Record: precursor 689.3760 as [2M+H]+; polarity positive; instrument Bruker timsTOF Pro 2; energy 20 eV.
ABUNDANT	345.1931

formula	C18H24N4O3
